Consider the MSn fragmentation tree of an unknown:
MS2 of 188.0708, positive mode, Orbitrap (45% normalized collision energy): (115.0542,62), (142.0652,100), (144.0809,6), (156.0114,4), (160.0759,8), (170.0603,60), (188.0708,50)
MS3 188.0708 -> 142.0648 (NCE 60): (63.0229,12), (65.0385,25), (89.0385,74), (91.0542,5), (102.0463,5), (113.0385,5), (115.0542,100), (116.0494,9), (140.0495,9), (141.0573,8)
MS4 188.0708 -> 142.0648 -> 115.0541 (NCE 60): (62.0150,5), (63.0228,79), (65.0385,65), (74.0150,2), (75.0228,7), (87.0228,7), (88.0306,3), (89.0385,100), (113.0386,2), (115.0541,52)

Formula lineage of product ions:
C11H10NO2+ -(CH2O2)-> C10H8N+ -(CHN)-> C9H7+
Q: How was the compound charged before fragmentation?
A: [M+H]+
Q: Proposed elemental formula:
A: C11H9NO2
Q: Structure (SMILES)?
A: Cc1ccc2cccc(C(=O)O)c2n1
